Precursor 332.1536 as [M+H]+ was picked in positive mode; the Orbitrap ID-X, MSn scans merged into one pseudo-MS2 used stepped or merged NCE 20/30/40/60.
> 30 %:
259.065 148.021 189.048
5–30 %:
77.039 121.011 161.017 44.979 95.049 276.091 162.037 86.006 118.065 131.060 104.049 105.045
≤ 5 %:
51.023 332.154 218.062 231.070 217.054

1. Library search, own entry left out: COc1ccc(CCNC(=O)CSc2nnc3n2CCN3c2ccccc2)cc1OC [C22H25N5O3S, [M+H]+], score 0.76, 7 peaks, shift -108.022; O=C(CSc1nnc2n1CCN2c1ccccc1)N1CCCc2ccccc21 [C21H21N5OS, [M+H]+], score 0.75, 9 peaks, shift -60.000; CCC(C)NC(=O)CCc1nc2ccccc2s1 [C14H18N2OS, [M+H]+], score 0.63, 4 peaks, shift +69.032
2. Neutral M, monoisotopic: 331.1467
3. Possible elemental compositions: C16H21N5OS (-1.1 ppm), C13H22FN5O2S (-4.5 ppm), C8H20ClF2N9O (+4.8 ppm); 21 CHNOPSFCl formulas within 5 ppm
4. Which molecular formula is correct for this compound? C16H21N5OS
5. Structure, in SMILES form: CC(C)(C)NC(=O)CSc1nnc2n1CCN2c1ccccc1
